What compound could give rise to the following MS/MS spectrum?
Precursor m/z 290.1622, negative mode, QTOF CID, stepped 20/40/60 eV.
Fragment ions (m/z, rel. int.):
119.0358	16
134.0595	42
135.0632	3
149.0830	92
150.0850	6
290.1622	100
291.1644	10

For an [M-H]- ion, the uncharged species has mass 290.1622 + 1.0073 = 291.1695 Da.
Searched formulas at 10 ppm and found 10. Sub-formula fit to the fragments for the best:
C14H21N5O2 -0.2 ppm, 89%
C13H25NO6 +4.4 ppm, 64%
C12H26N3O3P -5.8 ppm, 56%
C12H20F3N5 +8.2 ppm, 84%
C14H26FNO2S +9.1 ppm, 58%
Fragment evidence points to C14H21N5O2; deviation -0.2 ppm, 7 rings plus double bonds.
Fragment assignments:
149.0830 C7H9N4-, loss of C7H11NO2
119.0358 C5H3N4-, loss of C9H17NO2
Which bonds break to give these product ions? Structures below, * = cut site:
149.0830 *c1n[nH]c2c1c(CC)nn2C
119.0358 *c1n[nH]c2c1c(*)nn2C
These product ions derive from CCc1nn(C)c2[nH]nc(NC(=O)C3CCCOC3C)c12, molecular formula C14H21N5O2.
